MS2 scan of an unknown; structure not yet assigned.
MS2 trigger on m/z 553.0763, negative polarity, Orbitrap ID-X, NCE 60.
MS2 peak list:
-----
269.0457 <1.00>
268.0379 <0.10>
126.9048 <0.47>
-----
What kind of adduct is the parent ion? [M+Cl]-. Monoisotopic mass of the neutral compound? 518.1060. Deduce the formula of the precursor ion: C24H22ClO13-. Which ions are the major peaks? 269.0457 C15H9O5-, 268.0379 C15H8O5-. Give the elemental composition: C24H22O13. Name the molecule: 6''-Malonylcosmosiin. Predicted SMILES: O=C(O)CC(=O)OCC1OC(Oc2cc(O)c3c(=O)cc(-c4ccc(O)cc4)oc3c2)C(O)C(O)C1O. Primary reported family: Asteraceae.
